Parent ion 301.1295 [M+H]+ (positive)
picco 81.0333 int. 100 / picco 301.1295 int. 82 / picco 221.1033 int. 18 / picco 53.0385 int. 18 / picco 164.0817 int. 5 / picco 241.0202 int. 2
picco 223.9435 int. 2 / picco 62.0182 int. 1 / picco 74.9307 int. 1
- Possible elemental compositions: C15H16N4O3 (-0.1 ppm), C10H17ClN8O (+2.8 ppm), C9H17N8O2P (+3.4 ppm), C12H17FN4O4 (-3.9 ppm), C10H16F4N4O2 (+4.3 ppm); 18 CHNOPSFCl formulas within 5 ppm
- Elemental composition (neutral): C15H16N4O3
- Main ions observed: 221.1033 C10H13N4O2+, 164.0817 C8H10N3O+, 81.0333 C5H5O+, 53.0385 C4H5+
- Can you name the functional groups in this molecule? pyridine, furan, pyrimidine
- Which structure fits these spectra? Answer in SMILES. O=c1c2c(NCc3ccco3)c(C)cnc2n(C)c(=O)n1C
- Instrument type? Orbitrap ID-X
- Collision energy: stepped or merged NCE 20/30/60
